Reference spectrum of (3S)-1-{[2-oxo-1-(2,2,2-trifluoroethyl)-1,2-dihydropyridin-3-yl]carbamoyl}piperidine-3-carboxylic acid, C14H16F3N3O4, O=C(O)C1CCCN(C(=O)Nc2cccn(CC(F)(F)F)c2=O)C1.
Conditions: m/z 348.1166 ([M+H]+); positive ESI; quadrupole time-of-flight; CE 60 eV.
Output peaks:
• 219.0386 → 46
• 199.0321 → 100
• 179.0260 → 18
• 173.0527 → 12
• 163.0484 → 90
• 143.0420 → 70
• 123.0354 → 15
• 119.0248 → 13
• 116.0311 → 13
• 93.0447 → 15
• 84.0811 → 92
• 78.0339 → 14
